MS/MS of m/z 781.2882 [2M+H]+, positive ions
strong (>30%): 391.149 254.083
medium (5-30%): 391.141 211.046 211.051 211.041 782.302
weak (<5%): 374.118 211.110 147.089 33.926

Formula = C20H23FN2O3S
Rdbe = 10
Name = 2-(3-fluorophenyl)-1-(5-methanesulfonyl-2,3-dimethylbenzoyl)piperazine
Smiles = Cc1cc(S(C)(=O)=O)cc(C(=O)N2CCNCC2c2cccc(F)c2)c1C
Instrument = Bruker timsTOF Pro 2
Collision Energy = 20/40/60 eV combined
Ccs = 271.3
